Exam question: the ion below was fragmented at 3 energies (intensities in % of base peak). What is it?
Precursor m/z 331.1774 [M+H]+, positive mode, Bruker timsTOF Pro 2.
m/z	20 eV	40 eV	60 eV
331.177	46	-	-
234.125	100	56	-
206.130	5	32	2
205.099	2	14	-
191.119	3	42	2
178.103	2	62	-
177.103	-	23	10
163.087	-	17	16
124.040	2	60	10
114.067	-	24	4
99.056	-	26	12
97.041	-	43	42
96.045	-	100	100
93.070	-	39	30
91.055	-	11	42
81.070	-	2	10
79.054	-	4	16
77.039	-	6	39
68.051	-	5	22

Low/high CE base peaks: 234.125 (C12H16N3O2+) / 96.045 (C5H6NO+).
Fragments: 234.125 C12H16N3O2+, 206.130 C11H16N3O+, 205.099 C11H13N2O2+, 191.119 C11H15N2O+, 177.103 C10H13N2O+, 163.087 C9H11N2O+, 124.040 C6H6NO2+, 99.056 C4H7N2O+
Formula: C17H22N4O3
Smiles: CCc1nnc(C23CCCC2CN(C(=O)c2oc(C)nc2C)C3)o1
